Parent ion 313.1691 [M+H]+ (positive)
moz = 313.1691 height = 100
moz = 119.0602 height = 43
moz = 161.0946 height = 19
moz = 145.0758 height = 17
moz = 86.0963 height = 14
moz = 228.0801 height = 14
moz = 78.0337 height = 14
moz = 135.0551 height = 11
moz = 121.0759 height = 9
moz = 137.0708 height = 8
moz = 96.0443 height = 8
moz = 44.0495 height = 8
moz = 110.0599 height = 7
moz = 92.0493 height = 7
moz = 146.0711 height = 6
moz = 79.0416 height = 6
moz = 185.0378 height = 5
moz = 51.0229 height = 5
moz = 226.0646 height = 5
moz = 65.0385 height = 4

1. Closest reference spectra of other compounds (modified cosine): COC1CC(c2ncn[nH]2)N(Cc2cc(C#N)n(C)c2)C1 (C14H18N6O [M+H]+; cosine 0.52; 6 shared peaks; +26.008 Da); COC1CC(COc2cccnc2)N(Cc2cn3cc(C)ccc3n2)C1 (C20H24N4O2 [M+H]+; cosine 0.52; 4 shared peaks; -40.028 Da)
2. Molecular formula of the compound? C14H24N4O2S
3. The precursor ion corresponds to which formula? C14H25N4O2S+
4. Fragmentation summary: 228.0801 C9H14N3O2S+, 161.0946 C9H11N3+, 145.0758 C9H9N2+, 119.0602 C7H7N2+, 86.0963 C5H12N+
5. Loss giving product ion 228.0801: C5H11N
6. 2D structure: CCNS(=O)(=O)c1cccnc1N1CCN(C(C)C)CC1
7. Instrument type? Orbitrap ID-X, MSn scans merged into one pseudo-MS2
8. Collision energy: NCE 20/40/45/60 merged
